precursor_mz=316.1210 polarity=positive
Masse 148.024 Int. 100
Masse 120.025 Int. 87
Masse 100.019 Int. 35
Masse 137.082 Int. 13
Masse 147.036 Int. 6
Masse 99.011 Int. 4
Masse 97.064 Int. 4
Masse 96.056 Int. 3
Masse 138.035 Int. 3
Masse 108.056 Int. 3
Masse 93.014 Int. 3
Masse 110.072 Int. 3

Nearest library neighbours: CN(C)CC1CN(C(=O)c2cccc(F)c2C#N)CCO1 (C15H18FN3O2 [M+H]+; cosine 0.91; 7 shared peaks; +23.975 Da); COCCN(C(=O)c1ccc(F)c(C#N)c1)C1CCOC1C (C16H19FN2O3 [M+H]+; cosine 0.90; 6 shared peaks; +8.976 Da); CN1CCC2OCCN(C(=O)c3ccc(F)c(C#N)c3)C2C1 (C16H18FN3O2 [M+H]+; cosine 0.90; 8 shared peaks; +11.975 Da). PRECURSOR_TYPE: [M+H]+. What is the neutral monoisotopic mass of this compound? 315.1132. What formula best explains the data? C15H14FN5O2. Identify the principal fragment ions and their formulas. 137.082 C6H9N4+; 120.025 C7H3FN+; 100.019 C7H2N+. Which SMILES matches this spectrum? Cc1n[nH]c(C2CN(C(=O)c3cccc(F)c3C#N)CCO2)n1. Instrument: Bruker timsTOF Pro 2. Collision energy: 60 eV. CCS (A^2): 165.0.
